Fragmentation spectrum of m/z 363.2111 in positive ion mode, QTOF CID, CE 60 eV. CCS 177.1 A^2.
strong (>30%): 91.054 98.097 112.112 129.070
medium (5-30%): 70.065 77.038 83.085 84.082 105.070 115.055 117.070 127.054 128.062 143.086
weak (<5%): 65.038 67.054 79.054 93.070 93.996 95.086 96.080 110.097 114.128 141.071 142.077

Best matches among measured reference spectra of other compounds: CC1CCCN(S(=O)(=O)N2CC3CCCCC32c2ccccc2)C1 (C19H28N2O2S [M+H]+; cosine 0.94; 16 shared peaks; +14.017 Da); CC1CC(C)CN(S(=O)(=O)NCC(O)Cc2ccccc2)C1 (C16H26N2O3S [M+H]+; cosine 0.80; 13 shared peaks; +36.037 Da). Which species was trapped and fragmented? [M+H]+. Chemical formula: C20H30N2O2S. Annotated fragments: 129.070 C10H9+; 128.062 C10H8+; 117.070 C9H9+; 112.112 C7H14N+; 98.097 C6H12N+; 91.054 C7H7+; 83.085 C6H11+; 70.065 C4H8N+. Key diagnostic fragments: 77.038 = phenyl. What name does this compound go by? 7-[(3,5-dimethylpiperidin-1-yl)sulfonyl]-6-phenyl-7-azabicyclo[4.2.0]octane. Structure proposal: CC1CC(C)CN(S(=O)(=O)N2CC3CCCCC32c2ccccc2)C1.
